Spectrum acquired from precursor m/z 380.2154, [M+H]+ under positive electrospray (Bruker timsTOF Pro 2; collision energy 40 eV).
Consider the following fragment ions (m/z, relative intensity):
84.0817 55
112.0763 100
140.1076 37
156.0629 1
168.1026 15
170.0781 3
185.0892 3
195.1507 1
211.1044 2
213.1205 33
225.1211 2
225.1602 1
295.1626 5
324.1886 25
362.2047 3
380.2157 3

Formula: C20H27F2N3O2
Smiles: CCC(=O)N1CCCC(C(=O)N2CCCN(c3ccc(F)c(F)c3)CC2)C1
Name: 1-{3-[4-(3,4-difluorophenyl)-1,4-diazepane-1-carbonyl]piperidin-1-yl}propan-1-one
